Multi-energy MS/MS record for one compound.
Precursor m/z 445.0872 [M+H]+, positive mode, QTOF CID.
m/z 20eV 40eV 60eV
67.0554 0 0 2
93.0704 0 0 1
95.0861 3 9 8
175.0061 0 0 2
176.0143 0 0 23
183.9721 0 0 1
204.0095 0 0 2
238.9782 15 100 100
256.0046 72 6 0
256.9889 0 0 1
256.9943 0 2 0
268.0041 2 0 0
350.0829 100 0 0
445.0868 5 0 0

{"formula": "C18H22Cl2N4O3S", "smiles": "CS(=O)(=O)NC1(CNC(=O)c2ccn(-c3ccc(Cl)c(Cl)c3)n2)CCCCC1", "name": "1-(3,4-dichlorophenyl)-N-[(1-methanesulfonamidocyclohexyl)methyl]-1H-pyrazole-3-carboxamide"}
